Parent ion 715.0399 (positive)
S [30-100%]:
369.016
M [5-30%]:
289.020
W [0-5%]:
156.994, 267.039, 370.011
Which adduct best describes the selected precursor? [2M+Na]+
Formula: C13H12F2N2O3S2
Which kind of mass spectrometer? Bruker timsTOF Pro 2
Which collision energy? 40 eV
Collision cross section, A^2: 231.3
